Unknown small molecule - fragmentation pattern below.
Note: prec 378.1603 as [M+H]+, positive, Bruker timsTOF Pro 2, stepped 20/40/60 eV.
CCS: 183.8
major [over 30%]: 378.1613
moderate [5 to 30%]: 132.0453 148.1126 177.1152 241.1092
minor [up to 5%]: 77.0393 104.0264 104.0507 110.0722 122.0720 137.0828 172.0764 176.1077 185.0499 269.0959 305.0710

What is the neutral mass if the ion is [M+H]+? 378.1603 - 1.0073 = 377.1530 Da.
Mass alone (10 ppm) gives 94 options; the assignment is C17H23N5O3S, error +2.3 ppm, RDBE 9.
Interpretation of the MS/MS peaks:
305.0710 C13H13N4O3S+, loss of diethylamine (C4H11N)
148.1126 C10H14N+, loss of C7H10N4O3S
122.0720 C6H8N3+, loss of C11H16N2O3S
Possible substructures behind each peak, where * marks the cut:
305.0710 *C(=O)c1ccc(S(=O)(=O)NCc2nncn2C2CC2)cc1
122.0720 *Cc1nncn1C1CC1
Structure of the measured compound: 4-{[(4-cyclopropyl-4H-1,2,4-triazol-3-yl)methyl]sulfamoyl}-N,N-diethylbenzamide, C17H23N5O3S, CCN(CC)C(=O)c1ccc(S(=O)(=O)NCc2nncn2C2CC2)cc1.
